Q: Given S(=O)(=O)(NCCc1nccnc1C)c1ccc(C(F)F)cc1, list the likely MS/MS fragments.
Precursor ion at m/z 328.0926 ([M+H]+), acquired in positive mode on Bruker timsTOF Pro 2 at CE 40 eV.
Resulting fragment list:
80.050 (30), 93.045 (149), 106.053 (68), 107.061 (40), 108.069 (163), 109.077 (404), 119.061 (44), 121.077 (999), 127.036 (573), 134.072 (282), 136.057 (73), 136.087 (25), 155.042 (118), 175.003 (54), 190.998 (141), 244.126 (30)
